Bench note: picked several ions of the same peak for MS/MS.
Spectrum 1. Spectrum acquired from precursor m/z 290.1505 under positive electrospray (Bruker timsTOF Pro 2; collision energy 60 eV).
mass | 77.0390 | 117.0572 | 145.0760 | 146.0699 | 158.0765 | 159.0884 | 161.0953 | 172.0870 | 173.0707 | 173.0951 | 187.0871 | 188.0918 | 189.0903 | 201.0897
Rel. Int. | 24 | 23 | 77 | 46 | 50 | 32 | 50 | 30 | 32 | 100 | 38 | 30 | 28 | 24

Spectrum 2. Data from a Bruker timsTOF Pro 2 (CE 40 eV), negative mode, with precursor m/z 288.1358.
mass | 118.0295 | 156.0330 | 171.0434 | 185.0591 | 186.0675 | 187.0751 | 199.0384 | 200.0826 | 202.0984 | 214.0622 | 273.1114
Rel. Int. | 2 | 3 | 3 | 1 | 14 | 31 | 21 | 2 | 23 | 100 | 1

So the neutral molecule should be 289.1432 from 290.1505 as [M+H]+; 289.1431 from 288.1358 as [M-H]-.
formula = C15H19N3O3
fragments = from the [M+H]+ precursor, 187.0871 C11H11N2O+, 173.0707 C10H9N2O+, 172.0870 C10H10N3+, 146.0699 C8H8N3+, 145.0760 C9H9N2+
smiles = CCOCC(=O)Nc1cc(-c2cccc(OC)c2)nn1C
